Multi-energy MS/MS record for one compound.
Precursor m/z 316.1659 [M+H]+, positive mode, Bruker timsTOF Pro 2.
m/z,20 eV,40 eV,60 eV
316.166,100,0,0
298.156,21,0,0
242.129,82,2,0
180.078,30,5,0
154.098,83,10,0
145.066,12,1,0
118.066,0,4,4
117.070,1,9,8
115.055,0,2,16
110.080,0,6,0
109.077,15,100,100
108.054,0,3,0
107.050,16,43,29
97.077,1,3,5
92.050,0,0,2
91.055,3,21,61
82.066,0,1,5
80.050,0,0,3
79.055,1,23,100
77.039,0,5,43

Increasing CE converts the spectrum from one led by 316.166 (C17H22N3O3+) to one led by 109.077 (C6H9N2+).
Question: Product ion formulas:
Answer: 298.156 C17H20N3O2+; 242.129 C14H16N3O+; 154.098 C7H12N3O+; 145.066 C10H9O+; 115.055 C9H7+; 109.077 C6H9N2+; 91.055 C7H7+; 79.055 C6H7+
Question: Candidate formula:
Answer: C17H21N3O3
Question: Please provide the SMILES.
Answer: Cc1cc(C)n(CC(=O)NC(c2ccccc2)C(C)C(=O)O)n1
